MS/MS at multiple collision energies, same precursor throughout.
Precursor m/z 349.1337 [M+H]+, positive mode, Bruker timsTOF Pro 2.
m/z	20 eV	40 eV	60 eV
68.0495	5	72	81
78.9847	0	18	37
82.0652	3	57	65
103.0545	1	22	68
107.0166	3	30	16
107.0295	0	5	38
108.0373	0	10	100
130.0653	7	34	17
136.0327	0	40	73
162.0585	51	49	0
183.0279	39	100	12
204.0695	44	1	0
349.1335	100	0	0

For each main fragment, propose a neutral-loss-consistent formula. 204.0695 C8H14NO3S+; 162.0585 C6H12NO2S+; 107.0166 C3H7O2S+; 82.0652 C5H8N+; 78.9847 CH3O2S+; 68.0495 C4H6N+
Composition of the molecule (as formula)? C16H20N4O3S
Proposed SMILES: CS(=O)(=O)CCN(C(=O)Cn1cc(-c2ccccc2)nn1)C1CC1
Title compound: N-cyclopropyl-N-(2-methanesulfonylethyl)-2-(4-phenyl-1H-1,2,3-triazol-1-yl)acetamide
